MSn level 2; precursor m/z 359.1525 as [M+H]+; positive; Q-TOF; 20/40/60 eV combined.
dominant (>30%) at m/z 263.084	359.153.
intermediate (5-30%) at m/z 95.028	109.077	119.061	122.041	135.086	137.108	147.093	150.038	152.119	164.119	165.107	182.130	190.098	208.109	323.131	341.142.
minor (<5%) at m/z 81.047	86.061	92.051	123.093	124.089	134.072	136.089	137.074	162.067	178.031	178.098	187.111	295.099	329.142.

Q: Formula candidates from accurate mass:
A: C18H19FN4O3 (+3.1 ppm), C13H25F2N2O5P (-4.7 ppm), C11H22N10S2 (-5.1 ppm); 75 CHNOPSFCl formulas within 10 ppm
Q: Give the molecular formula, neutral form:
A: C18H19FN4O3
Q: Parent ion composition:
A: C18H20FN4O3+
Q: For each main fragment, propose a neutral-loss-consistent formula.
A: 341.142 C18H18FN4O2+, 329.142 C17H18FN4O2+, 323.131 C18H16FN4O+, 263.084 C13H12FN2O3+, 122.041 C7H5FN+
Q: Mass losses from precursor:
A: H2O (water) to 341.142; CH2O (formaldehyde) to 329.142; H4O2 (two waters) to 323.131
Q: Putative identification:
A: N-[(2S,3S)-2-(1-ethyl-1H-pyrazol-5-yl)oxolan-3-yl]-2-(5-fluoro-1,2-benzoxazol-3-yl)acetamide
Q: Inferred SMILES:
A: CCn1nccc1C1OCCC1NC(=O)Cc1noc2ccc(F)cc12
